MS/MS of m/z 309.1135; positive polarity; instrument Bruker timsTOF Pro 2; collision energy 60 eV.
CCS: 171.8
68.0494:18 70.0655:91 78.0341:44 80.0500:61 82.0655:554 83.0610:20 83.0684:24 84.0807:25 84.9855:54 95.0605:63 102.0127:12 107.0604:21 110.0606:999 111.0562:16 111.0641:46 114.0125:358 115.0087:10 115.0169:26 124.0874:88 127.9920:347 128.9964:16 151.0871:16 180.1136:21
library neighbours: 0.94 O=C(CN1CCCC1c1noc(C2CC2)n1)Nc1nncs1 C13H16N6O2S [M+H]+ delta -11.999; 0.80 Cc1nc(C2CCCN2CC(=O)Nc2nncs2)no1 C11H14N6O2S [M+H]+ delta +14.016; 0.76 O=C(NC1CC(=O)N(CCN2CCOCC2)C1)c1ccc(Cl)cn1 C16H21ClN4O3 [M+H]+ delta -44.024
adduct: [M+H]+
neutral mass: 308.1055
formula: C12H16N6O2S
fragments: 114.0125 C3H4N3S+; 110.0606 C6H8NO+; 82.0655 C5H8N+
diagnostic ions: 70.0655 = pyrrolinium (proline/pyrrolidine immonium)
groups: amide; tertiary amine; pyrrolidine
name: 2-[2-(5-ethyl-1,2,4-oxadiazol-3-yl)pyrrolidin-1-yl]-N-(1,3,4-thiadiazol-2-yl)acetamide
smiles: CCc1nc(C2CCCN2CC(=O)Nc2nncs2)no1
